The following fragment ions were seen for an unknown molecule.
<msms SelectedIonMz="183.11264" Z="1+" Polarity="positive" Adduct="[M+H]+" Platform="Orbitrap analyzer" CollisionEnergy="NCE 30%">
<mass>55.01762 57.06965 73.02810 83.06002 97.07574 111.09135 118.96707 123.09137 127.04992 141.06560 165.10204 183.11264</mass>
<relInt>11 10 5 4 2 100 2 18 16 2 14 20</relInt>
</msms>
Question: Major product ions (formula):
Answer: 165.10204 C9H13N2O+; 123.09137 C7H11N2+; 111.09135 C6H11N2+; 73.02810 C3H5O2+; 55.01762 C3H3O+
Question: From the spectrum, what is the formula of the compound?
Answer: C9H14N2O2
Question: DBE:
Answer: 4
Question: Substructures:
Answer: carboxylic acid; pyrazole
Question: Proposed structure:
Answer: Cc1c(C)nn(CCC(=O)O)c1C
